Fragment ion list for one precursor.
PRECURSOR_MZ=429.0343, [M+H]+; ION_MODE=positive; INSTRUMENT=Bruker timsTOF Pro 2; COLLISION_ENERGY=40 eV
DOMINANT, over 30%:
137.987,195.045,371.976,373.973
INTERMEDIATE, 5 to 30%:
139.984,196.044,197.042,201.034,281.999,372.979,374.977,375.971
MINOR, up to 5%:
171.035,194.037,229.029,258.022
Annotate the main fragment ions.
371.976 C14H11ClNO5S2+; 258.022 C13H8NO3S+; 194.037 C10H9ClNO+
Label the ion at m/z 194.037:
C10H9ClNO+
Formula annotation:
C17H17ClN2O5S2
Unsaturation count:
10
Molecular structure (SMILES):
CS(=O)(=O)c1ccc(NS(=O)(=O)c2ccc(Cl)c(C(=O)N3CCC3)c2)cc1
